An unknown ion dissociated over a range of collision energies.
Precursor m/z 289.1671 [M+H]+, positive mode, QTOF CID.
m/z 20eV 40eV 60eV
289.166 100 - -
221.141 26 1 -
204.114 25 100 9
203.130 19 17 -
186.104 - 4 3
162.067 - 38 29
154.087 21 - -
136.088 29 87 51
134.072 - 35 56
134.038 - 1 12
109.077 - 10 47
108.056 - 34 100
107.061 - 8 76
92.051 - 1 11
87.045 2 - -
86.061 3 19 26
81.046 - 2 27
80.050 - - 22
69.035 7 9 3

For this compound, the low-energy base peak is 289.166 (C15H21N4O2+) and the high-energy base peak is 108.056 (C5H6N3+).
1. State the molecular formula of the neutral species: C15H20N4O2
2. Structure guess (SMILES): O=C(CCCNC(=O)C1CC1)Nc1cnc(C2CC2)nc1
